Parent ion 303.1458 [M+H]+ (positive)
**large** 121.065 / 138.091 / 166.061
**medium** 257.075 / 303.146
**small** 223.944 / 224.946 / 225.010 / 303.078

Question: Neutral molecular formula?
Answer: C15H18N4O3
Question: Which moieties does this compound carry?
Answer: amide, methoxy, benzene ring, pyrimidine
Question: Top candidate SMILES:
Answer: COc1ccccc1CNC(=O)Cn1c(N)nc(C)cc1=O
Question: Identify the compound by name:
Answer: 2-(2-AMINO-4-METHYL-6-OXO-1,6-DIHYDROPYRIMIDIN-1-YL)-N-[(2-METHOXYPHENYL)METHYL]ACETAMIDE
Question: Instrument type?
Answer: Orbitrap ID-X
Question: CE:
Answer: NCE 15
